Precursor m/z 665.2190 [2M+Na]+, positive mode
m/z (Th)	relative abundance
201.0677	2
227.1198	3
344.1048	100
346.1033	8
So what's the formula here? C15H19N3O3S. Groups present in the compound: amide, sulfonamide, benzene ring, indole, pyrrolidine. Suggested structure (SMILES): CNS(=O)(=O)CC1CCCN1C(=O)c1cc2ccccc2[nH]1. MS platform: Bruker timsTOF Pro 2. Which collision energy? 40 eV. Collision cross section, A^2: 239.5.
